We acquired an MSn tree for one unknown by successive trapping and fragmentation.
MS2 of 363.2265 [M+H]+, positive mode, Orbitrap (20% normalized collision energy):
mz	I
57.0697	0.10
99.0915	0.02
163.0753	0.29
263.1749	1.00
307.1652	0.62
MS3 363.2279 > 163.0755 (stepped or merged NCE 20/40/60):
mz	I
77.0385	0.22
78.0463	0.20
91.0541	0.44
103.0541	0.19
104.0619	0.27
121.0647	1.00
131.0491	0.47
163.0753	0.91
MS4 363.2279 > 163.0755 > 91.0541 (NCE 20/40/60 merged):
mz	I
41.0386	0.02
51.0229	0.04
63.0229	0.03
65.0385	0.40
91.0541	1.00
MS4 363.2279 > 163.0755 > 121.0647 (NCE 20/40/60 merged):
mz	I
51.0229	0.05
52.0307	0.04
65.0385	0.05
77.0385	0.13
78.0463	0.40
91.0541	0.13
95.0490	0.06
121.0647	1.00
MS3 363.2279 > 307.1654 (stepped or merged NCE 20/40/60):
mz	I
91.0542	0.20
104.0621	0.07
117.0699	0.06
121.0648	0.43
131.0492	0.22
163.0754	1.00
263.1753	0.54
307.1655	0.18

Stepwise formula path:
C20H31N2O4+ -(C10H20N2O2)-> C10H11O2+ -(C3H4O2)-> C7H7+
C20H31N2O4+ -(C10H20N2O2)-> C10H11O2+ -(C2H2O)-> C8H9O+
C20H31N2O4+ -(C4H8)-> C16H23N2O4+
Anyone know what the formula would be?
C20H30N2O4
Inferred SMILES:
COC(=O)Cc1ccc(CN2CCN(C(=O)OC(C)(C)C)C(C)C2)cc1
